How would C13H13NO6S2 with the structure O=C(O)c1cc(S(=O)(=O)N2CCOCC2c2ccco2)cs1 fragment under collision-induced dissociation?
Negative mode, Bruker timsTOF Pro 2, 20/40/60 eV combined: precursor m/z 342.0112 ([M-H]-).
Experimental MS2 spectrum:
82.9953	34	C4H3S-
146.9576	13	C4H3O2S2-
190.0353	3
298.0195	100	C12H12NO4S2-
299.0104	6
Ion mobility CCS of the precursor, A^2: 254.8
